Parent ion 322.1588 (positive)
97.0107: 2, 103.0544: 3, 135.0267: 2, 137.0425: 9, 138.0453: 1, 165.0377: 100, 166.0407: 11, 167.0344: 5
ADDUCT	[M+H]+
FORMULA	C16H23N3O2S
FRAGMENTS	165.0377 C9H9OS+, 137.0425 C8H9S+
RDBE	7
SMILES	s1cc(C(=O)N2CCCN(CC(N)=O)CC2)c2c1CCCC2
INSTRUMENT	Bruker timsTOF Pro 2
COLLISION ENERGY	40 eV
CCS	177.5
